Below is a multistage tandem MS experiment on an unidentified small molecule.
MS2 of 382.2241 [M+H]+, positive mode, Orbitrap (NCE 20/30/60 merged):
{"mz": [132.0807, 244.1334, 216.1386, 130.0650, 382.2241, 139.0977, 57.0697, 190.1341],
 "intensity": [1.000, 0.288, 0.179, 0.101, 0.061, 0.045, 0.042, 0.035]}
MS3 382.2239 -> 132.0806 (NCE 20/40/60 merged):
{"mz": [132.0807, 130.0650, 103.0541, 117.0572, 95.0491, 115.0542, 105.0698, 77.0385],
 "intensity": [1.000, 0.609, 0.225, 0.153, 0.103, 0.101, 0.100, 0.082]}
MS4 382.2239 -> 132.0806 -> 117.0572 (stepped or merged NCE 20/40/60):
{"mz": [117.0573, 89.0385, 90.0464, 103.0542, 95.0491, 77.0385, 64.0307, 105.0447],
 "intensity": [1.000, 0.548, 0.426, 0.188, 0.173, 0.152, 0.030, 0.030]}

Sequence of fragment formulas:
C21H28N5O2+ -(C12H18N4O2)-> C9H10N+ -(CH3)-> C8H7N+
{"formula": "C21H27N5O2", "smiles": "Cc1nnc2n1CCN(C(=O)C1Cc3ccccc3CN1C(=O)CC(C)C)C2"}
